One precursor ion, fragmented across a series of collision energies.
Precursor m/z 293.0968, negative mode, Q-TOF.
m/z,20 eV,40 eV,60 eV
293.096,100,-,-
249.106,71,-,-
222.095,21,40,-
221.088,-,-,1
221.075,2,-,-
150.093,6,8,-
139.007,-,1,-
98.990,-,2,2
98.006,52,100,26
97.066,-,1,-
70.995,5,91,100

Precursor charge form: [M-H]-. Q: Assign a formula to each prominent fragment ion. 249.106 C13H17N2OS-; 222.095 C12H16NOS-; 98.006 C4H4NS-. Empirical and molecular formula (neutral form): C14H18N2O3S. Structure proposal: Cc1ncsc1C(=O)N1C(C(=O)O)CC2CCCCC21.
